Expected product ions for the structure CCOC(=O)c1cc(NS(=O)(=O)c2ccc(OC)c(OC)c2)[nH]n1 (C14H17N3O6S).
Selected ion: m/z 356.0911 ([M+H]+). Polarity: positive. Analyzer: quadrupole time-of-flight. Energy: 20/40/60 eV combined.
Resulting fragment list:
Strong, >30%: [138.0680, 185.0274, 310.0497]
Medium, 5-30%: [77.0386, 81.0323, 95.0490, 109.0275, 122.0362, 123.0443, 124.0517, 137.0603, 153.0553, 155.0862, 312.0479, 356.0916]
Weak, <5%: [94.0413]
